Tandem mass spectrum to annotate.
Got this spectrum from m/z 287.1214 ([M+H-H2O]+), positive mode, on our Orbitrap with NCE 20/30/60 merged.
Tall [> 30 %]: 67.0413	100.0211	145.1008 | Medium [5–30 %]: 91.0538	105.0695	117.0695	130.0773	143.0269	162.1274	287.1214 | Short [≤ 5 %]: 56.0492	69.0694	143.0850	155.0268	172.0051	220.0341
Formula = C16H20N2O2S
Smiles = CC(O)(CCc1ccccc1)CNC(=O)Nc1cccs1
